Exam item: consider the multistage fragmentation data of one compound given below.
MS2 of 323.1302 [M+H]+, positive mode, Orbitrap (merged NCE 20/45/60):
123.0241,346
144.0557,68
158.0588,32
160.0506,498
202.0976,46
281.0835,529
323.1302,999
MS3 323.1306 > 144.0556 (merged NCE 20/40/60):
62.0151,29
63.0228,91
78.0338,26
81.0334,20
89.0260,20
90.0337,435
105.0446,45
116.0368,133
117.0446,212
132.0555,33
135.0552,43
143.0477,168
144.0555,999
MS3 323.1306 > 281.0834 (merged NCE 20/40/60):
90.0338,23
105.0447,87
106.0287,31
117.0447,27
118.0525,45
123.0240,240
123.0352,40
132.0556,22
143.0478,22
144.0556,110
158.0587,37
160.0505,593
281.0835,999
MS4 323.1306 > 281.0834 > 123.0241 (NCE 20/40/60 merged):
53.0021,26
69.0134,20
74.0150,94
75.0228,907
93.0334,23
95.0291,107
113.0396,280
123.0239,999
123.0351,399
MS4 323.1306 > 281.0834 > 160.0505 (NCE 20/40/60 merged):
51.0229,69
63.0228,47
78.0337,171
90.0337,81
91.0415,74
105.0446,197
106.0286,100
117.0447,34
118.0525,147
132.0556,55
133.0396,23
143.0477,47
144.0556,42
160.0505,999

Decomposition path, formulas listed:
C18H16FN4O+ -(C3H6)-> C15H10FN4O+
Formula	C18H15FN4O
Smiles	CCCn1cnc2ccc(-c3noc(-c4ccccc4F)n3)cc21
Name	6-[5-(2-FLUOROPHENYL)-1,2,4-OXADIAZOL-3-YL]-1-PROPYL-1H-1,3-BENZODIAZOLE
